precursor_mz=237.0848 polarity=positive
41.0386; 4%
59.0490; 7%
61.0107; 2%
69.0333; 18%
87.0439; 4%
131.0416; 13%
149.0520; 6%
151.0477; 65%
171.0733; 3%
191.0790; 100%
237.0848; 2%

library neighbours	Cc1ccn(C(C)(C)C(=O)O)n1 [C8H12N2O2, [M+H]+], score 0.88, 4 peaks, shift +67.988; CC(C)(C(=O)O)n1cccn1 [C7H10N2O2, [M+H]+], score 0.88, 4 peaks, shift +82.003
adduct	[M+H]+
neutral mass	236.0773
formula	C9H11F3N2O2
fragments	191.0790 C8H10F3N2+, 151.0477 C5H6F3N2+, 131.0416 C5H5F2N2+, 69.0333 C4H5O+, 59.0490 C3H7O+
smiles	Cc1cn(C(C)(C)C(=O)O)nc1C(F)(F)F
instrument	Orbitrap ID-X
collision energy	30% (normalized)
